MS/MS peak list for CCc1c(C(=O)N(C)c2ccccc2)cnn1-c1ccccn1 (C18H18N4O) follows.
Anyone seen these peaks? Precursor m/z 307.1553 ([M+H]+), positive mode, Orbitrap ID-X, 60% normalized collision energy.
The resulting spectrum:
**big peaks (> 30 %)** 96.0440, 106.0648 [C7H8N+], 145.0757, 155.0600 [C10H7N2+], 172.0868 [C10H10N3+], 200.0818 [C11H10N3O+]
**mid-size peaks (5–30 %)** 68.0490, 79.0538 [C6H7+], 91.0539 [C7H7+], 95.0488, 105.0445 [C6H5N2+], 131.0599, 133.0757, 134.0599 [C8H8NO+], 157.0632 [C9H7N3+], 173.0707
